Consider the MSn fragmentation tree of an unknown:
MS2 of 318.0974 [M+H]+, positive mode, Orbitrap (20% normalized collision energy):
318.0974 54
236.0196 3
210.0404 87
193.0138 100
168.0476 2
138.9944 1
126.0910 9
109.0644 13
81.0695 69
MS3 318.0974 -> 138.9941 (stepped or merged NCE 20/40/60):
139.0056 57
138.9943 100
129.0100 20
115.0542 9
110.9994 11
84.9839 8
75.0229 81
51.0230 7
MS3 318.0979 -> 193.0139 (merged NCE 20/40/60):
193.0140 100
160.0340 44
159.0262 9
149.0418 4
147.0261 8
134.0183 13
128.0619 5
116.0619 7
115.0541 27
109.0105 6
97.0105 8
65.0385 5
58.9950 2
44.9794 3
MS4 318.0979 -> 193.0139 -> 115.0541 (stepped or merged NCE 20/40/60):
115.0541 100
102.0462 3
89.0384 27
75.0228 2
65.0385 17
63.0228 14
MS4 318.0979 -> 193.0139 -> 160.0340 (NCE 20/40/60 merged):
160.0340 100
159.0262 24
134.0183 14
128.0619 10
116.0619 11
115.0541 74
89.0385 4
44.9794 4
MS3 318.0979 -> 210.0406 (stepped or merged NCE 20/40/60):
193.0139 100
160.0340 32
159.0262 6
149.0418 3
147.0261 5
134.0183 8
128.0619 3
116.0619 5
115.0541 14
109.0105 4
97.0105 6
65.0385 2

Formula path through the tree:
C17H20NOS2+ -(C7H11NO)-> C10H9S2+ -(HS)-> C10H8S+
C17H20NOS2+ -(C7H8O)-> C10H12NS2+
What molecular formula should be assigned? C17H19NOS2. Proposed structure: O=C(NCCc1ccc(-c2cccs2)s1)C1CC=CCC1.
